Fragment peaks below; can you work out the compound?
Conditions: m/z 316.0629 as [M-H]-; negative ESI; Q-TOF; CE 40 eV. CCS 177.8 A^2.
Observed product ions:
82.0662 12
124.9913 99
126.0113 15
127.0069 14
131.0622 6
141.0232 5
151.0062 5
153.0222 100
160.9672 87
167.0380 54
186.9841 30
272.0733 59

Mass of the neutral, [M-H]- basis: 316.0629 + 1.0073 = 317.0702 Da
At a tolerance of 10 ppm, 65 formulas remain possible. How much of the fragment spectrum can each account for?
C9H20NO7PS +1.2 ppm, 100%
C13H17Cl2N3O2 +1.2 ppm, 100%
C12H17ClN3O3P +1.8 ppm, 100%
Rather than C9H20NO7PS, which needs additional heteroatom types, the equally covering C13H17Cl2N3O2 is selected (+1.2 ppm, RDBE 6).
Main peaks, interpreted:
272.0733 C12H16Cl2N3-, loss of carbon dioxide (CO2)
186.9841 C7H5Cl2N2-, loss of C6H11NO2
167.0380 C8H8ClN2-, loss of C5H8ClNO2
160.9672 C5H3Cl2N2-, loss of C8H13NO2
153.0222 C7H6ClN2-, loss of C6H10ClNO2
127.0069 C5H4ClN2-, loss of C8H12ClNO2
124.9913 C5H2ClN2-, loss of C8H14ClNO2
Fragment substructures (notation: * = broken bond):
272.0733 *C(CC)N1CCN(c2ncc(Cl)cc2Cl)CC1
160.9672 *N(*)c1ncc(Cl)cc1Cl
Structure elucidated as CCC(C(=O)O)N1CCN(c2ncc(Cl)cc2Cl)CC1; its formula is C13H17Cl2N3O2.
